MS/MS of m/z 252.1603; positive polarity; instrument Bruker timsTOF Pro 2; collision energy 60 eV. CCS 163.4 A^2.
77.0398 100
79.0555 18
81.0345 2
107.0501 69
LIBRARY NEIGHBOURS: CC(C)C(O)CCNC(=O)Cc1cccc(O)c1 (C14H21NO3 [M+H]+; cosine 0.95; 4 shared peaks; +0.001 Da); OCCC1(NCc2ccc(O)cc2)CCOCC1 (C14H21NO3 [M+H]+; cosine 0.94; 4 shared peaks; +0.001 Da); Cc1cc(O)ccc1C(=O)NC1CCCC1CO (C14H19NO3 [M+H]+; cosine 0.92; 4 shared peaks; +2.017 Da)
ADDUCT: [M+H]+
FORMULA: C14H21NO3
GROUPS: carboxylic acid, tertiary amine, benzene ring
SMILES: c1ccc(CN(C)C(C)C(=O)O)cc1OC(C)C
